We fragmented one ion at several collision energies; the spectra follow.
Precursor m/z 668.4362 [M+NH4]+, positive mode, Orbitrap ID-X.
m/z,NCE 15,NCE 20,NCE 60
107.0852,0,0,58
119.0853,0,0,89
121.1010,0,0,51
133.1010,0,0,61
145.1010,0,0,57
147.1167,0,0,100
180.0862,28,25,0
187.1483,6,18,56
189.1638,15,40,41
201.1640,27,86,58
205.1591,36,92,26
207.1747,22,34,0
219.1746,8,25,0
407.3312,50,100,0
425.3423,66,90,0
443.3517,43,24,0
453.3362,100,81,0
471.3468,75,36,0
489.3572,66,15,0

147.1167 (C11H15+) becomes the base peak at high energy, while 453.3362 (C30H45O3+) holds that role at low energy.
What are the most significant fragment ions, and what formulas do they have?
489.3572 C30H49O5+, 471.3468 C30H47O4+, 453.3362 C30H45O3+, 443.3517 C29H47O3+, 425.3423 C29H45O2+, 407.3312 C29H43O+, 219.1746 C15H23O+, 207.1747 C14H23O+
Which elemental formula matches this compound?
C36H58O10
Biosynthetic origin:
Terpenoids > Triterpenoids
Propose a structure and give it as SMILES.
CC1CCC2(C(=O)OC3OC(CO)C(O)C(O)C3O)CCC3(C)C(=CCC4C5(C)CC(O)C(O)C(C)(C)C5CCC43C)C2C1(C)O
